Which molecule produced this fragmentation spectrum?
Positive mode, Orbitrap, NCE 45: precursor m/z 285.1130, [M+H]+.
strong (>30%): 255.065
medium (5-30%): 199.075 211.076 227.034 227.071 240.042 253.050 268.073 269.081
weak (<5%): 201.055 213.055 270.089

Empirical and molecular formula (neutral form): C17H16O4. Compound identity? Benahorin. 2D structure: c1(OC)c2occc2c(C(C)(C)C=C)c2ccc(=O)oc12.
